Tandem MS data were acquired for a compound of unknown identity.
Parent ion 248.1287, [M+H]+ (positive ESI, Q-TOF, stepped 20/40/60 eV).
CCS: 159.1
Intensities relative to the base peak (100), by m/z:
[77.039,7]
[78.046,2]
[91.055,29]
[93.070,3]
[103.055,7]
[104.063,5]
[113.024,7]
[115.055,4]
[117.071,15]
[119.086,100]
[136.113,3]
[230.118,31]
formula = C14H17NO3
smiles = C1(C(=O)O)CC1C(=O)NCCc1ccc(C)cc1
